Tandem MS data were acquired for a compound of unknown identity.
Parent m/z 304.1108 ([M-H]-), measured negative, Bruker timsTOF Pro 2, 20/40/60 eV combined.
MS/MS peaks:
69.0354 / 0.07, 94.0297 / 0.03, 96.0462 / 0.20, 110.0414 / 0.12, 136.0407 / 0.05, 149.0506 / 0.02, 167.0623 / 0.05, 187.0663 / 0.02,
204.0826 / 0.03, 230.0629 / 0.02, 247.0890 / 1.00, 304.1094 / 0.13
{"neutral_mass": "305.1176", "precursor_ion": "C15H15FN3O3-", "fragments": "247.0890 C13H12FN2O2-, 110.0414 C6H5FN-, 69.0354 C4H5O-", "formula": "C15H16FN3O3", "rdbe": "9", "groups": "amide; imide; aniline nitrogen; urea; benzene ring; furan; aryl fluoride", "smiles": "CNC(=O)NC(=O)CN(Cc1ccco1)c1cccc(F)c1"}
